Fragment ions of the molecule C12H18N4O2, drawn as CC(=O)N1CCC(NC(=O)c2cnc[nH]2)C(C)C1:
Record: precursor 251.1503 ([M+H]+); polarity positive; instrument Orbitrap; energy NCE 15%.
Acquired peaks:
strong (>30%): 98.0964 251.1503
medium (5-30%): 140.1070
weak (<5%): 112.0505 124.0505 157.1336 209.1399 233.1398
